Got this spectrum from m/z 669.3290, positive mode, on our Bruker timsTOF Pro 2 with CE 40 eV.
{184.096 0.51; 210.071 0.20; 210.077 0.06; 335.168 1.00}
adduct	[2M+H]+
neutral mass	334.1617
formula	C14H21F3N4O2
precursor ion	C28H43F6N8O4+
